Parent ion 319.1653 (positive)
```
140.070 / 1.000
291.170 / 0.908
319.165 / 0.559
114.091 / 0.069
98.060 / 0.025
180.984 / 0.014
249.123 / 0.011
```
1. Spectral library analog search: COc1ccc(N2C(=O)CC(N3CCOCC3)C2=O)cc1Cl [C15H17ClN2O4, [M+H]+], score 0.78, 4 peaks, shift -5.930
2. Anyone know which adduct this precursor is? [M+H]+
3. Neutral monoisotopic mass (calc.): 318.1580
4. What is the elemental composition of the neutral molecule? C17H22N2O4
5. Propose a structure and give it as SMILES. CCCOc1ccccc1N1C(=O)CC(N2CCOCC2)C1=O
6. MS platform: Orbitrap ID-X
7. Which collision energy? NCE 20
